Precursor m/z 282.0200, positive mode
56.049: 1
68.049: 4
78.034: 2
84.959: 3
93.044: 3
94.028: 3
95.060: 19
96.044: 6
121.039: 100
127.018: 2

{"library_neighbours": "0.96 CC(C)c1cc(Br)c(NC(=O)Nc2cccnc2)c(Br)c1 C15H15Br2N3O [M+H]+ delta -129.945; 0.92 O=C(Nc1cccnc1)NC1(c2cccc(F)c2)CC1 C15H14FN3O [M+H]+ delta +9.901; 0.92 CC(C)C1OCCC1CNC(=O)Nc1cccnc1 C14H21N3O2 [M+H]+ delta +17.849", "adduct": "[M+H]+", "candidate_formulas": "C8H12NO6PS (+1.5 ppm), C12H9Cl2N3O (+1.6 ppm), C10H7F4NO2S (-2.3 ppm), C10H14Cl2NO2P (-4.3 ppm); 24 CHNOPSFCl formulas within 5 ppm", "formula": "C12H9Cl2N3O", "fragments": "121.039 C6H5N2O+; 95.060 C5H7N2+", "groups": "urea; benzene ring; pyridine; aryl chloride", "smiles": "O=C(Nc1cccnc1)Nc1cc(Cl)ccc1Cl", "instrument": "Orbitrap ID-X", "collision_energy": "60% (normalized)"}
